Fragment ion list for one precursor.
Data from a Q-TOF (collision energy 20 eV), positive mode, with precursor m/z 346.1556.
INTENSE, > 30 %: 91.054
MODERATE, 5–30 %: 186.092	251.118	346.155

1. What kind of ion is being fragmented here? [M+H]+
2. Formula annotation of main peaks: 251.118 C16H15N2O+; 91.054 C7H7+
3. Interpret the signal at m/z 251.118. C16H15N2O+
4. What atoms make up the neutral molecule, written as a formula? C21H19N3O2
5. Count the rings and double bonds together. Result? 14
6. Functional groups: amide, benzene ring, pyridine
7. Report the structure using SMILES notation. CNC(=O)c1cccc(C(=O)N(Cc2ccccc2)c2ccncc2)c1
